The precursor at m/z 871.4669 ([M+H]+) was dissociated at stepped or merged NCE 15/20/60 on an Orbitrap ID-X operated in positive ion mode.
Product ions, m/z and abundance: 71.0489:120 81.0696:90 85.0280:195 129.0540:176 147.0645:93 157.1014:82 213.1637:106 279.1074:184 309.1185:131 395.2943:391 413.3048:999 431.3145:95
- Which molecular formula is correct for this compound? C44H70O17
- Report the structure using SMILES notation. CC1OC(OC2C(OC3CCC4(C)C(=CCC5C4CCC4(C)C5CC5OC6(CCC(C)CO6)C(C)C54O)C3)OC(CO)C(OC3OCC(O)C(O)C3O)C2O)C(O)C(O)C1O
- Which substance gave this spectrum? 17-Hydroxy sprengerinin C
